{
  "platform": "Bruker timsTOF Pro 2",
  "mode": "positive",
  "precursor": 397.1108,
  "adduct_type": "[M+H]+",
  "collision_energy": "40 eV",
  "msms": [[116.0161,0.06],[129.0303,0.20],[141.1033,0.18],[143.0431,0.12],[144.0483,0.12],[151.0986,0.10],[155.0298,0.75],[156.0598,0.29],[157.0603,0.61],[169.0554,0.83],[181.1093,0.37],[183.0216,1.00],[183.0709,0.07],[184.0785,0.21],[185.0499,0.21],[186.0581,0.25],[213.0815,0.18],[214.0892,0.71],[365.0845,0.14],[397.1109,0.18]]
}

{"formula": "C17H21ClN4O3S", "smiles": "CCn1c(SCc2ccc(C(=O)OC)c(Cl)c2)nnc1N1CCOCC1"}
